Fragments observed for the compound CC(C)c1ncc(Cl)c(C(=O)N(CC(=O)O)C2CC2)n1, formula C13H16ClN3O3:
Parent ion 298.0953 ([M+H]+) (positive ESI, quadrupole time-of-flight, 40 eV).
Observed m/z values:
**big peaks (>30%)** 112.9909 [C4H2ClN2+],155.0377 [C7H8ClN2+]
**mid-size peaks (5-30%)** 70.0653 [C4H8N+],85.9795,171.0689,185.0849,197.0841
**small peaks (<5%)** 157.0535 [C7H10ClN2+],176.1190 [C10H14N3+],182.0607,195.0698
